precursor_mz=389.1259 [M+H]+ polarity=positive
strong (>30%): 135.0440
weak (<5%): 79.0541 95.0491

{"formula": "C20H21ClN2O4", "class": "Organoheterocyclic compounds > Benzodioxoles", "smiles": "c1cc(CN2CCN(C(=O)COc3ccc(Cl)cc3)CC2)cc2c1OCO2", "name": "fipexide", "instrument": "Orbitrap ID-X", "collision_energy": "NCE 15/20/60 merged"}
